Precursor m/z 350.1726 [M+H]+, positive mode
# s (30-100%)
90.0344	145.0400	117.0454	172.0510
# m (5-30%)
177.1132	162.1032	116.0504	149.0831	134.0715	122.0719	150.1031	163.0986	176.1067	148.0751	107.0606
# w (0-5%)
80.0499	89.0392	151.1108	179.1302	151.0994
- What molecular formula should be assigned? C18H19N7O
- Write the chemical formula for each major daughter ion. 145.0400 C8H5N2O+, 117.0454 C7H5N2+, 90.0344 C6H4N+
- SMILES: C(=O)(c1ccc(-n2cnnc2)cc1)N1CCc2nnc(NCC)cc2C1
- Which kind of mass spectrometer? Bruker timsTOF Pro 2
- Collision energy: 60 eV
- CCS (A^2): 198.3
